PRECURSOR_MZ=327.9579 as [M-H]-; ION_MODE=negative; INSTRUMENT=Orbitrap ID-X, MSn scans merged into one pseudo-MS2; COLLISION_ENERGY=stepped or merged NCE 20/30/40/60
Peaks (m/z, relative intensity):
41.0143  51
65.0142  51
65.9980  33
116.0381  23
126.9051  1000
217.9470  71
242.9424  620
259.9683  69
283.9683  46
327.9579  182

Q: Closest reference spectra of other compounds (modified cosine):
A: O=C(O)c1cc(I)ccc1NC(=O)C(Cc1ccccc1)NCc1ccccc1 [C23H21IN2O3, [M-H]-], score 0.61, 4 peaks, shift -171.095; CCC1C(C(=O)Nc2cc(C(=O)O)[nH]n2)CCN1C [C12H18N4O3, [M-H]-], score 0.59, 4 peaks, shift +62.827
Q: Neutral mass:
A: 328.9661
Q: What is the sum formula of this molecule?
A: C10H8IN3O2
Q: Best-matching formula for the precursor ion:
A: C10H7IN3O2-
Q: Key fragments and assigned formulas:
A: 283.9683 C9H7IN3-, 126.9051 I-, 65.0142 C3HN2-
Q: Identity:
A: 2-amino-6-(4-iodophenoxy)-4-pyrimidinol
Q: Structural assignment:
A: Nc1nc(Oc2ccc(I)cc2)cc(=O)[nH]1
